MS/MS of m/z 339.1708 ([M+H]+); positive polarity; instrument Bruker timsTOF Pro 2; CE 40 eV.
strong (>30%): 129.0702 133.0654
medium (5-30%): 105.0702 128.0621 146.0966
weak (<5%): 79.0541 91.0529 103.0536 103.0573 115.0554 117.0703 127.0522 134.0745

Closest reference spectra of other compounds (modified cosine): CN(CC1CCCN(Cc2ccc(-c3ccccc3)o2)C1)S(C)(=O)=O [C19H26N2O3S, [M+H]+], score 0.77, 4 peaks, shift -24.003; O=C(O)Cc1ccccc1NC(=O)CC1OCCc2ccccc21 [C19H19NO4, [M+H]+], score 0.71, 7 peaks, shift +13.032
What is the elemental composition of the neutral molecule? C20H22N2O3
The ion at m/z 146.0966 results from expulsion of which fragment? C10H11NO3
Please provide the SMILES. O=C(NCC1(O)Cc2ccccc2C1)NC1CCc2c(O)cccc21
